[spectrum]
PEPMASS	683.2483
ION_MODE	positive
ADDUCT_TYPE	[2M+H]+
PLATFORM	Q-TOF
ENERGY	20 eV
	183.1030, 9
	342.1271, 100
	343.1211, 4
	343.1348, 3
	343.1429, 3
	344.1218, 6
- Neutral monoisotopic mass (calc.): 341.1198
- Composition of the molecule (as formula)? C18H19N3O2S
